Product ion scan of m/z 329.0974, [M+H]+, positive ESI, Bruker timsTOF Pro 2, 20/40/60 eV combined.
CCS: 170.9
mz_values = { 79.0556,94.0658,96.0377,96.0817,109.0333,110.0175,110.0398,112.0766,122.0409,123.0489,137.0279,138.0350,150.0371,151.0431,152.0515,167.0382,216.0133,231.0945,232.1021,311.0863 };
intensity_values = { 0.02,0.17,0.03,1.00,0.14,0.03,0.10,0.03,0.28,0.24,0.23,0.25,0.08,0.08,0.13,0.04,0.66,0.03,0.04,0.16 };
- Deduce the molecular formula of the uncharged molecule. C14H17FN2O4S
- Report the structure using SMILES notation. CS(=O)(=O)Nc1ccc(F)cc1C(=O)N1CC(O)C2(CC2)C1
